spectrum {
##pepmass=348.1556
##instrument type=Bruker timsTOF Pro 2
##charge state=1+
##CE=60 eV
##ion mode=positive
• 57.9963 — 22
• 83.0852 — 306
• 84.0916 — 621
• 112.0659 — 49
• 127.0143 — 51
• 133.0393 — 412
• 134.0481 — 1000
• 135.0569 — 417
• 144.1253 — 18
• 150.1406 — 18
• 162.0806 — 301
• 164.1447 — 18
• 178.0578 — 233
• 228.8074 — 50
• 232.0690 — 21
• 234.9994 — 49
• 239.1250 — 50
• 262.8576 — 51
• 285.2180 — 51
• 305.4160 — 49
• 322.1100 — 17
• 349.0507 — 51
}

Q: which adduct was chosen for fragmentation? [M+H]+. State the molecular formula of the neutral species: C17H21N3O5. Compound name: 2-[4-(3-ethyl-2-oxo-2,3-dihydro-1H-1,3-benzodiazole-5-amido)oxan-4-yl]acetic acid. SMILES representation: CCn1c(=O)[nH]c2ccc(C(=O)NC3(CC(=O)O)CCOCC3)cc21.
